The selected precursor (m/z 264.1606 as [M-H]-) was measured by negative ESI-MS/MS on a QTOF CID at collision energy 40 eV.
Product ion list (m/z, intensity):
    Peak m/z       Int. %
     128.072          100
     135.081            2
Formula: C15H23NO3
Precursor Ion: C15H22NO3-
Smiles: CC1CCC(=CC(=O)N2CCCC(C(=O)O)C2)CC1
